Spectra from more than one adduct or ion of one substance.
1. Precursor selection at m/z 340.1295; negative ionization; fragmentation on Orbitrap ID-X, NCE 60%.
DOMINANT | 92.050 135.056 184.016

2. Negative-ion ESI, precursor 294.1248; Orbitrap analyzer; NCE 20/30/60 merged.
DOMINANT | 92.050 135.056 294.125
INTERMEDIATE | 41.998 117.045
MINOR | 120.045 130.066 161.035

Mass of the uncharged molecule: 295.1313 from 340.1295 as [M+HCOO]-; 295.1321 from 294.1248 as [M-H]-.
1. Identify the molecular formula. C17H17N3O2
2. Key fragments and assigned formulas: from the [M-H]- precursor, 161.035 C8H5N2O2-, 135.056 C7H7N2O-, 117.045 C7H5N2-, 92.050 C6H6N-, 41.998 CNO-
3. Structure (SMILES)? NC(=O)c1ccc(NC(=O)N2CCc3ccccc3C2)cc1
